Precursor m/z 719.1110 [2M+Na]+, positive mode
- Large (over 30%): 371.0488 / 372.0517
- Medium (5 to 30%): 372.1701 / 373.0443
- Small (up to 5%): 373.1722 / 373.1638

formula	C16H16N2O3S2
instrument	Bruker timsTOF Pro 2
collision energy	60 eV
ccs	256.3
